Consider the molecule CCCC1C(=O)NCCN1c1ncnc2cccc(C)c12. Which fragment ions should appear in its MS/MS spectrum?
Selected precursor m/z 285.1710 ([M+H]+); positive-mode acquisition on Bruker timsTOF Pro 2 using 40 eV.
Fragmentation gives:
Major (above 30% of base peak) at m/z 160.087 [C9H10N3+] 186.103 [C11H12N3+].
Moderate (5-30%) at m/z 83.049 [C5H7O+] 126.092 [C7H12NO+] 143.061 [C9H7N2+] 145.076 [C9H9N2+] 157.066 158.073 [C9H8N3+] 159.092 170.072 [C10H8N3+] 172.087 [C10H10N3+] 174.102 [C10H12N3+] 184.087 [C11H10N3+] 213.114 [C12H13N4+] 227.093 [C12H11N4O+] 229.109 [C12H13N4O+] 257.176 [C15H21N4+] 285.171 [C16H21N4O+].
Minor (below 5%) at m/z 169.077 [C11H9N2+] 201.113 [C11H13N4+].
CCS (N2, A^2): 163.8
